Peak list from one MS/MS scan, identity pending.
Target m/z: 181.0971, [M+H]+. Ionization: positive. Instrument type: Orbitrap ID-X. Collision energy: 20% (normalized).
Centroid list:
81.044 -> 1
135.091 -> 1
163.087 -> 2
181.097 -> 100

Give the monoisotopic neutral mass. 180.0899
Ion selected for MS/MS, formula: C9H13N2O2+
Provide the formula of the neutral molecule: C9H12N2O2
Equivalents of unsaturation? 5
Substructures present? carboxylic acid, imidazole
Enter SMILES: O=C(O)CC1CCn2cncc2C1
